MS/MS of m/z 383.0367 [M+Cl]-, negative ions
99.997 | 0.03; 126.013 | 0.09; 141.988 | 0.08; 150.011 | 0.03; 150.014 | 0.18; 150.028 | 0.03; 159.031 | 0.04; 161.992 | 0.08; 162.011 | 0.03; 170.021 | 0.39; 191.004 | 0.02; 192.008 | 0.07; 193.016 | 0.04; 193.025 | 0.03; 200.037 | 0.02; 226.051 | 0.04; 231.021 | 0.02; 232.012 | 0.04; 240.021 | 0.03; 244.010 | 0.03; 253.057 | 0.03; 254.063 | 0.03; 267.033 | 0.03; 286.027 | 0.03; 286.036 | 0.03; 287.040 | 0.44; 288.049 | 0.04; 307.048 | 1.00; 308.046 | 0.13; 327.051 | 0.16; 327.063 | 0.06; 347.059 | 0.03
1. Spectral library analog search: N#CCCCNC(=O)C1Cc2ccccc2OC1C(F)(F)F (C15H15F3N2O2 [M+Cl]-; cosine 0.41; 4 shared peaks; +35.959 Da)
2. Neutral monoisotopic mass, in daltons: 348.0668
3. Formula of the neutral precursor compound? C13H12F4N4OS
4. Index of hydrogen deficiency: 8
5. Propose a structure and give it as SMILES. CC(Sc1nncn1CC(F)(F)F)C(=O)Nc1cccc(F)c1
6. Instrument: Bruker timsTOF Pro 2
7. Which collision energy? stepped 20/40/60 eV
8. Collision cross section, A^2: 176.3
